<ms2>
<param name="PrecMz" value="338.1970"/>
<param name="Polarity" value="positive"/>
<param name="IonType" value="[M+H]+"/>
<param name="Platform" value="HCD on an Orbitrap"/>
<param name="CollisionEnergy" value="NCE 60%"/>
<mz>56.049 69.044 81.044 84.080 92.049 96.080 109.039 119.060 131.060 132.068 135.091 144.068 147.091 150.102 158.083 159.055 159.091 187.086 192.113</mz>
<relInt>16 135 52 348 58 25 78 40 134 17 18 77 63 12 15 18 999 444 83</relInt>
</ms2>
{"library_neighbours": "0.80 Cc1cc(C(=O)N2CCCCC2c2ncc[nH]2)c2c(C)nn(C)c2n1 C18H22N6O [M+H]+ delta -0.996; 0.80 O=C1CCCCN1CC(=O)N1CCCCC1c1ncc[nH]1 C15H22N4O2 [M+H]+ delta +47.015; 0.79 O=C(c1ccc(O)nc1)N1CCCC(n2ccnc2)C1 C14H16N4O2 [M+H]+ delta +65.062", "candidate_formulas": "C19H23N5O (-1.6 ppm), C18H27NO5 (+2.4 ppm), C11H25ClFN9 (-2.4 ppm), C16H24FN5O2 (-5.0 ppm); 12 CHNOPSFCl formulas within 5 ppm", "formula": "C19H23N5O", "precursor_ion": "C19H24N5O+", "fragments": "187.086 C11H11N2O+; 159.091 C10H11N2+; 84.080 C5H10N+", "diagnostic_ions": "84.080 = tetrahydropyridinium (piperidine type)", "smiles": "C1CCC(c2ncc[nH]2)N(C(=O)Cn2c(CC)nc3ccccc32)C1"}
